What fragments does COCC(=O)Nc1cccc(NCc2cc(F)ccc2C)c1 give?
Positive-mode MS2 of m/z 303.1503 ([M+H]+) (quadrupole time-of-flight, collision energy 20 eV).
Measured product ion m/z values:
123.061 [999] C8H8F+ / 243.130 [226] C15H16FN2+ / 303.152 [195] C17H20FN2O2+ / 193.098 [141] C10H13N2O2+ / 275.157 [61] C16H20FN2O+ / 180.090 [36] C9H12N2O2+ / 121.077 [30] / 161.072 [30] / 152.095 [29] C8H12N2O+ / 271.125 [25] C16H16FN2O+
CCS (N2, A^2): 176.7
